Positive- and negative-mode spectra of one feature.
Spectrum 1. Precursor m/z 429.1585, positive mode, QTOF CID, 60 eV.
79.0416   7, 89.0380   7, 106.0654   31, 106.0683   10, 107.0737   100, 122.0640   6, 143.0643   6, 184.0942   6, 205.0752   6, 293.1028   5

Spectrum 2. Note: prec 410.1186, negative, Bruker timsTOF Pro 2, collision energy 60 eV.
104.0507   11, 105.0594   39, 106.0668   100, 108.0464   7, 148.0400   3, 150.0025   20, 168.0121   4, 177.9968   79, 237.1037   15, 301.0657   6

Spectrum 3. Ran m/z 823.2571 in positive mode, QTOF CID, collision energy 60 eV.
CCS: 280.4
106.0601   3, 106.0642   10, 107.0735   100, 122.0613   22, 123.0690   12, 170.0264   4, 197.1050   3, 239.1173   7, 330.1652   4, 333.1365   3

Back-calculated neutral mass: 411.1247 from 429.1585 as [M+NH4]+; 411.1259 from 410.1186 as [M-H]-; 411.1249 from 823.2571 as [2M+H]+.
Question: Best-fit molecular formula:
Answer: C21H21N3O4S
Question: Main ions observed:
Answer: from the [2M+H]+ precursor, 170.0264 C7H8NO2S+, 107.0735 C7H9N+, 106.0642 C7H8N+
Question: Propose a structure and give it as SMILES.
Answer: Cc1cccc(NS(=O)(=O)c2cc(NC(=O)c3cc(C4CC4)on3)ccc2C)c1
